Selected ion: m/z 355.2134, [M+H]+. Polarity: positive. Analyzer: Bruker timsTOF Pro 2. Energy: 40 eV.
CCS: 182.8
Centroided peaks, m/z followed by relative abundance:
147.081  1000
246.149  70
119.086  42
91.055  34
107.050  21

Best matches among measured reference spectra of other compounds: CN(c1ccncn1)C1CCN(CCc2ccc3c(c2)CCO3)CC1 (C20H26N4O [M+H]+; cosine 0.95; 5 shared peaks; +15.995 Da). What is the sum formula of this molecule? C20H26N4O2. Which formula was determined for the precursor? C20H27N4O2+. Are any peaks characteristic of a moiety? 107.050 = hydroxybenzyl; 91.055 = benzyl/tropylium. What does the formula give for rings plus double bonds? 10. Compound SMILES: COC1CC(c2nc(C3CC3)n[nH]2)N(CCc2ccc3c(c2)CCO3)C1.
